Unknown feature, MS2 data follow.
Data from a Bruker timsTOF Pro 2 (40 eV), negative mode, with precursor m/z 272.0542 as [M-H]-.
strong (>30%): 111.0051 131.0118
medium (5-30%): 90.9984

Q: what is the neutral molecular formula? C12H10F3NO3
Structure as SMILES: O=C(O)C1CCN(C(=O)c2ccc(F)c(F)c2F)C1
